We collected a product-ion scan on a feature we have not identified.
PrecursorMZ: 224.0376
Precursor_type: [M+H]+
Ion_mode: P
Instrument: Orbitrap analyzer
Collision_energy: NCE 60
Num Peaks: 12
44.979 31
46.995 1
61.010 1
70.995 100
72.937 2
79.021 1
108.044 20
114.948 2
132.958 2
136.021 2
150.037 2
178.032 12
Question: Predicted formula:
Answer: C10H9NO3S
Question: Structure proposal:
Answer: Cc1ccc(-c2nc(CC(=O)O)cs2)o1
